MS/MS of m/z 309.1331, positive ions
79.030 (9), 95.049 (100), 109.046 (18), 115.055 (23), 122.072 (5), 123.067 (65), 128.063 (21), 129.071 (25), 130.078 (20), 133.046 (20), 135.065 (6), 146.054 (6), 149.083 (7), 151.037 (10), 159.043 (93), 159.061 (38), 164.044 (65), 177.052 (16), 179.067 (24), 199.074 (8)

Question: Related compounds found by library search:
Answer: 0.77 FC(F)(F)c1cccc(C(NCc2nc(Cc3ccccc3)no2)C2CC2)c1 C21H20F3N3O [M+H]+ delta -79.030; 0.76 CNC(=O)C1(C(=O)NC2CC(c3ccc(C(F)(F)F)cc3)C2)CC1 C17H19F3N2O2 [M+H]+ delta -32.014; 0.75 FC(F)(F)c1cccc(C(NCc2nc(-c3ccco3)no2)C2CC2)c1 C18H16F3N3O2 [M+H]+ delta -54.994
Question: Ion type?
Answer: [M+H]+
Question: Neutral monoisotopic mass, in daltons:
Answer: 308.1249
Question: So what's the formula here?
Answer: C15H15F3N4
Question: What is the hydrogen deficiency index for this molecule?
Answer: 9
Question: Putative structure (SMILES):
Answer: Nc1cc(N2CCCC2c2ccccc2C(F)(F)F)ncn1
Question: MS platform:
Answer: Bruker timsTOF Pro 2
Question: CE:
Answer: 60 eV
Question: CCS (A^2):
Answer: 165.4
